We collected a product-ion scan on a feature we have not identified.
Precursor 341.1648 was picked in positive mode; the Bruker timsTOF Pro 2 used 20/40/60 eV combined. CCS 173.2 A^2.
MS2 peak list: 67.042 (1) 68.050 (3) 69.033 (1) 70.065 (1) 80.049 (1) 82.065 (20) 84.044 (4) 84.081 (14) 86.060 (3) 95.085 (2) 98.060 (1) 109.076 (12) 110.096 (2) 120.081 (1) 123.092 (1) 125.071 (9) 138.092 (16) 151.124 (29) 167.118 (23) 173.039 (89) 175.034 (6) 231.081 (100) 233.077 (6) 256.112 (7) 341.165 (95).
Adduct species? [M+H]+
Neutral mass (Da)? 340.1569
Annotated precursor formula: C15H25N4O3S+
Assign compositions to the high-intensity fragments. 231.081 C9H15N2O3S+; 167.118 C9H15N2O+; 151.124 C9H15N2+; 138.092 C8H12NO+; 125.071 C6H9N2O+; 109.076 C6H9N2+; 84.081 C5H10N+; 82.065 C5H8N+
m/z 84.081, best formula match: C5H10N+
From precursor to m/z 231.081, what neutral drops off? C6H10N2
Characteristic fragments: 84.081 = tetrahydropyridinium (piperidine type)
What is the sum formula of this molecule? C15H24N4O3S
Number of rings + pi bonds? 6
What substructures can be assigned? lactam; sulfonamide; piperidine; pyrazole
Which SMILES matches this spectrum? C1CC(N2CCCC2=O)CN(S(=O)(=O)c2c(C)nn(C)c2C)C1
